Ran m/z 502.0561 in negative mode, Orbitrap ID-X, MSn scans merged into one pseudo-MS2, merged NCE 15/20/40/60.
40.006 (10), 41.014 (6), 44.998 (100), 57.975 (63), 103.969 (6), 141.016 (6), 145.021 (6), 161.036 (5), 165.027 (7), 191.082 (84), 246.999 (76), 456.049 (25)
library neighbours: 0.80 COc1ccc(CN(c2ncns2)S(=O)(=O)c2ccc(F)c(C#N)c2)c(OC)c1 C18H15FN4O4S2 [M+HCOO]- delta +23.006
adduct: [M+HCOO]-
candidate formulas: C18H17F2N3O5S2 (+0.3 ppm), C11H18ClF6NO9 (+1.0 ppm), C18H17FNO10P (+1.1 ppm), C23H15Cl2F2N3O (+4.1 ppm); 173 CHNOPSFCl formulas within 5 ppm
formula: C18H17F2N3O5S2
fragments: 456.049 C18H16F2N3O5S2-, 141.016 C7H3F2O-
neutral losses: CH2O2 (formic acid from the adduct) to 456.049
smiles: COc1ccc(CN(c2ncns2)S(=O)(=O)c2cc(F)c(CO)cc2F)c(OC)c1
name: N-(2,4-Dimethoxybenzyl)-2,5-difluoro-4-(hydroxymethyl)-N-(1,2,4-thiadiazol-5-yl)benzenesulfonamide
